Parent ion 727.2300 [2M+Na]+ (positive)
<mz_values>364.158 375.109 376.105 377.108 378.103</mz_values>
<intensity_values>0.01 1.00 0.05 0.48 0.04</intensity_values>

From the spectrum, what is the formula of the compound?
C17H21ClN2O4
Which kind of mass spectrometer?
Bruker timsTOF Pro 2
Collision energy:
20 eV
Collision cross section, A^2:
254.2
